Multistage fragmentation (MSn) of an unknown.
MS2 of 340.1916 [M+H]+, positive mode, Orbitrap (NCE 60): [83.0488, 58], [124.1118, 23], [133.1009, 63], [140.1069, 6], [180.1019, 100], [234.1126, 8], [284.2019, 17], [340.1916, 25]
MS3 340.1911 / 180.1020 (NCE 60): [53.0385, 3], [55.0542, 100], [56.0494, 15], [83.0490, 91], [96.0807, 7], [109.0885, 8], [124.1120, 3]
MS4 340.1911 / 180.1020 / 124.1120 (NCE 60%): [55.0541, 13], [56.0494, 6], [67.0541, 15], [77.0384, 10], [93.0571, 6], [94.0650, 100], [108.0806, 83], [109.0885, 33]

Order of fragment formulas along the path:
C21H26NO3+, minus C11H12O gives C10H14NO2+, minus C2O2 gives C8H14N+
formula: C21H25NO3
smiles: Cc1cc(C)c(-c2c(O)c3c(n(C)c2=O)CC(C)(C)CC3=O)c(C)c1
